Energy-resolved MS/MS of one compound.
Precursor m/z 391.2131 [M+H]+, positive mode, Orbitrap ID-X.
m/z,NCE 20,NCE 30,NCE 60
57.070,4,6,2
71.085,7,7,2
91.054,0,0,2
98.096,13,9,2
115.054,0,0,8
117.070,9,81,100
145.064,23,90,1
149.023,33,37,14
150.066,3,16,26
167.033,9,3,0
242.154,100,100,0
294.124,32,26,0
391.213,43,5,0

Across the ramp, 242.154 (C16H20NO+) is the base peak at the low end and 117.070 (C9H9+) at the high end.
{"fragments": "294.124 C17H16N3O2+; 242.154 C16H20NO+; 150.066 C7H8N3O+; 145.064 C10H9O+; 117.070 C9H9+; 98.096 C6H12N+", "formula": "C23H26N4O2", "smiles": "Cc1cn2nc(OCC3CCN(C(=O)C4(c5ccccc5)CC4)CC3)ccc2n1"}
